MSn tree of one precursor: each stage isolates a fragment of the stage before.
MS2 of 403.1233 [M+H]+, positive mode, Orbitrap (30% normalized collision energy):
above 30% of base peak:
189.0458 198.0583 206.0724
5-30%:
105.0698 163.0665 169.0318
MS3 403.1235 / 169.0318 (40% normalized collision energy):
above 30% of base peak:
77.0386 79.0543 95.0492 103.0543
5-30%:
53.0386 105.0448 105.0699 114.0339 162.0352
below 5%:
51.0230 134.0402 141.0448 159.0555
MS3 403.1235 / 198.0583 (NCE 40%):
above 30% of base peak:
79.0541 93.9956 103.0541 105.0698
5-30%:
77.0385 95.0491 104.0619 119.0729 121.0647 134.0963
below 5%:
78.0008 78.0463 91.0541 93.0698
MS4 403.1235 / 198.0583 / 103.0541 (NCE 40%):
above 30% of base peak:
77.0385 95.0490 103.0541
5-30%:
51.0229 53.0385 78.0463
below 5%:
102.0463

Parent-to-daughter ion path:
C19H20FN4O3S+, minus C11H11FN4O gives C8H9O2S+
C19H20FN4O3S+, minus C10H8FN3O gives C9H12NO2S+, minus CH5NO2S gives C8H7+
MolecularFormula:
C19H19FN4O3S
Top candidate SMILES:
CNS(=O)(=O)c1cccc(C(C)NC(=O)c2cn[nH]c2-c2ccccc2F)c1
